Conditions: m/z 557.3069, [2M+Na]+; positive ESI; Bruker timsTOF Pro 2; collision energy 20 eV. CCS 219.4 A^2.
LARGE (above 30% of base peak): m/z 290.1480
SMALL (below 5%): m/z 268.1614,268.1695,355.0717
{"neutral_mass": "267.1583", "formula": "C13H21N3O3", "fragments": "290.1480 C13H21N3NaO3+"}
